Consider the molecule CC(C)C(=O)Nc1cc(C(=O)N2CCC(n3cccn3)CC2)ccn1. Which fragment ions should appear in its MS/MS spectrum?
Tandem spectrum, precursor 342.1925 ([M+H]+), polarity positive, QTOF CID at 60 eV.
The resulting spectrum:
121.0403:1.00
150.0670:0.87
93.0453:0.70
94.0527:0.37
66.0349:0.31
117.0452:0.30
144.0563:0.20
95.0605:0.20
204.1141:0.19
191.0824:0.18
163.0838:0.17
108.0692:0.14
Collision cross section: 190.3
